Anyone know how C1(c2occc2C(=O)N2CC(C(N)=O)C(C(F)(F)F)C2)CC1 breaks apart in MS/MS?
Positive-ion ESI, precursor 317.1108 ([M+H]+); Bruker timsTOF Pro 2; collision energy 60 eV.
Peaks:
(77.039 | 1.00) <C6H5+>; (79.055 | 0.44) <C6H7+>; (107.050 | 0.29) <C7H7O+>; (135.044 | 0.02) <C8H7O2+>
